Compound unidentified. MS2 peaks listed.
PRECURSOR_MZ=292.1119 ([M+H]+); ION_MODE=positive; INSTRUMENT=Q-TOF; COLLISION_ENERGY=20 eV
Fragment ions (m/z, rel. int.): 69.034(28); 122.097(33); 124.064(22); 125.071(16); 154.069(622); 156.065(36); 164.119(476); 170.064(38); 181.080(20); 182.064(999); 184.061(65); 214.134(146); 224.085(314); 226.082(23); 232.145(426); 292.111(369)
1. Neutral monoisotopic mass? 291.1041
2. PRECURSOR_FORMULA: C14H18N3O2S+
3. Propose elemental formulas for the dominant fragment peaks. 224.085 C10H14N3OS+; 182.064 C9H12NOS+; 154.069 C8H12NS+
4. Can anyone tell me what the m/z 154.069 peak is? C8H12NS+
5. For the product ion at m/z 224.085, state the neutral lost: C4H4O
6. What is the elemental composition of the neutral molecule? C14H17N3O2S
7. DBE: 8
8. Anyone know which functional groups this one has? thiazole
9. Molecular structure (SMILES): CC1CCc2c(sc(=O)n2Cc2noc(C3CC3)n2)C1
10. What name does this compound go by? 3-[(5-cyclopropyl-1,2,4-oxadiazol-3-yl)methyl]-6-methyl-2,3,4,5,6,7-hexahydro-1,3-benzothiazol-2-one
